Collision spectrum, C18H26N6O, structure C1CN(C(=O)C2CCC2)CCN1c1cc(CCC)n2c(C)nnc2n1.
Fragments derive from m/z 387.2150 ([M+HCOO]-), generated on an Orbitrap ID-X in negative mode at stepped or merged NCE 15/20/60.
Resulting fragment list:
#, m/z, I
1, 44.9978, 100
2, 341.2089, 38
3, 216.1261, 12
4, 98.0612, 5
